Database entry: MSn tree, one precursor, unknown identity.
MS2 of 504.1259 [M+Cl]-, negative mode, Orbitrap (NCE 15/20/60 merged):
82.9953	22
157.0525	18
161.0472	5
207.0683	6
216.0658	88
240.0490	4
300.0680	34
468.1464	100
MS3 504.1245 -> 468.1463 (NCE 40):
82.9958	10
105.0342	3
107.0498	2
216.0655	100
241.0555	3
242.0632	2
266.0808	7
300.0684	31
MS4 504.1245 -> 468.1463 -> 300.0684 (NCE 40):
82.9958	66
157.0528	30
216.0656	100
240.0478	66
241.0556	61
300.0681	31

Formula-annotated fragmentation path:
C25H27ClNO6S- -(ClH)-> C25H26NO6S- -(C9H12O3)-> C16H14NO3S-
Formula	C25H27NO6S
Class	Phenylquinolines
Smiles	COC(=O)C1=C(C)NC2=C(C(=O)CC(c3cccs3)C2)C1c1ccc(OC)c(OC)c1OC
